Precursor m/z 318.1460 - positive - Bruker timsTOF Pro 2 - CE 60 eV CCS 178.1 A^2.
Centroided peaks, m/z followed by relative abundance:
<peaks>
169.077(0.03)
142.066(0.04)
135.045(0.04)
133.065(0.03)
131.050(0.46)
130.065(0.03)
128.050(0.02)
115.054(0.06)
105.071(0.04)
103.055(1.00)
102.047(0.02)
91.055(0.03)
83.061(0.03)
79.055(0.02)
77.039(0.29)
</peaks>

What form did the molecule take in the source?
[M+H]+
Formula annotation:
C16H19N3O4
Suggested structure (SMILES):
c1ccc(CCC(=O)Nc2cnn(CCOC)c2)c(C(=O)O)c1
